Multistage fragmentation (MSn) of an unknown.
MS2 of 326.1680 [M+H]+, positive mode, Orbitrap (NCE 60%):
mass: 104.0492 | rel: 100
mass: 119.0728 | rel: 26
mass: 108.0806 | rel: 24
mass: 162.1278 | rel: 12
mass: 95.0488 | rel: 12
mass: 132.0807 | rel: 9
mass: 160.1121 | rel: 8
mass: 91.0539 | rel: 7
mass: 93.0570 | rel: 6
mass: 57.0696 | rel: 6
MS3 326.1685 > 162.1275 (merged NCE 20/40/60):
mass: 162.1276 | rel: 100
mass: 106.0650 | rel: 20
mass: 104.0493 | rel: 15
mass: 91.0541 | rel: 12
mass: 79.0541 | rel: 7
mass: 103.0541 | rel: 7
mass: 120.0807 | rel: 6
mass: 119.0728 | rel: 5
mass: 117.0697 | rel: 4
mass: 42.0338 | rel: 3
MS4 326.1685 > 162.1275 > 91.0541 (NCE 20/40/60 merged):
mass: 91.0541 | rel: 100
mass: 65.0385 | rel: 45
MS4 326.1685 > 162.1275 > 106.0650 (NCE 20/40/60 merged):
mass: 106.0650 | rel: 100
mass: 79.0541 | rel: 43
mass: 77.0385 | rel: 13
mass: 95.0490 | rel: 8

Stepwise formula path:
C19H24N3S+ -(C8H8N2S)-> C11H16N+ -(C4H9N)-> C7H7+
C19H24N3S+ -(C8H8N2S)-> C11H16N+ -(C4H8)-> C7H8N+
Question: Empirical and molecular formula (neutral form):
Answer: C19H23N3S
Question: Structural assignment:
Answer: CCCCC(=NNC(=S)Nc1cccc(C)c1)c1ccccc1
